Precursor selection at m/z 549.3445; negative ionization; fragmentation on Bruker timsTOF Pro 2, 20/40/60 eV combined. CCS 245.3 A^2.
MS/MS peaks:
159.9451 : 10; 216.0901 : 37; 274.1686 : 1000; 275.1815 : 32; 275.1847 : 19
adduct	[2M-H]-
neutral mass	275.1746
formula	C14H21N5O
fragments	274.1686 C14H20N5O-; 216.0901 C10H10N5O-
name	1,5-dimethyl-N-[1-methyl-3-(2-methylpropyl)-1H-pyrazol-5-yl]-1H-pyrazole-4-carboxamide
smiles	Cc1c(C(=O)Nc2cc(CC(C)C)nn2C)cnn1C
